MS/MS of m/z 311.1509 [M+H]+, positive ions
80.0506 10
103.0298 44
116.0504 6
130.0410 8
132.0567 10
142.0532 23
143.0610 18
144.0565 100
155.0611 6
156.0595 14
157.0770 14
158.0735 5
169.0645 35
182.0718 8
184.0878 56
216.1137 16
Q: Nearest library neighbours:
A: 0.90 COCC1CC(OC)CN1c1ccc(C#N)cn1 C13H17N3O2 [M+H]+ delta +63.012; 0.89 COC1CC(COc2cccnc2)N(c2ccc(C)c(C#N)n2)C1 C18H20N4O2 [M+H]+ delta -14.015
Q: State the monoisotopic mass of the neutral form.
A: 310.1430
Q: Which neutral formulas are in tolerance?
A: C14H27FO2S2 (-0.1 ppm), C17H18N4O2 (+2.1 ppm), C14H22ClF3N2 (+4.1 ppm); 33 CHNOPSFCl formulas within 10 ppm
Q: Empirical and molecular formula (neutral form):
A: C17H18N4O2
Q: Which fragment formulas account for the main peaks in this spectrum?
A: 216.1137 C12H14N3O+, 184.0878 C11H10N3+, 157.0770 C10H9N2+, 144.0565 C8H6N3+, 143.0610 C9H7N2+, 142.0532 C9H6N2+, 132.0567 C7H6N3+, 103.0298 C6H3N2+
Q: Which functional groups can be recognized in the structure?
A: methoxy; nitrile; pyridine; pyrrolidine
Q: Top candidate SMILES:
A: COC1CC(COc2cccnc2)N(c2cccc(C#N)n2)C1
Q: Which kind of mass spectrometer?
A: Bruker timsTOF Pro 2
Q: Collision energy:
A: 60 eV
Q: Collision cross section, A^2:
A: 168.5
